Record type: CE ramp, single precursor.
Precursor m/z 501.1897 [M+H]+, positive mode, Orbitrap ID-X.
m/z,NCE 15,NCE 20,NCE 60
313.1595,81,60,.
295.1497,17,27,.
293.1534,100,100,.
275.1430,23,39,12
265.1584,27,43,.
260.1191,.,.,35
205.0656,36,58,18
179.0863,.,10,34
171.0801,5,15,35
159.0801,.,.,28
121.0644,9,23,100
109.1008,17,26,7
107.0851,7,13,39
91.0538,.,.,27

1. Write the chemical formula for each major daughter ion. 313.1595 C20H22FO2+, 205.0656 C12H10FO2+, 179.0863 C11H12FO+, 159.0801 C11H11O+, 121.0644 C8H9O+, 109.1008 C8H13+, 107.0851 C8H11+, 91.0538 C7H7+
2. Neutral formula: C25H31F3O5S
3. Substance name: Fluticasone propionate
4. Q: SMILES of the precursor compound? CCC(=O)OC1(C(=O)SCF)C(C)CC2C3CC(F)C4=CC(=O)C=CC4(C)C3(F)C(O)CC21C
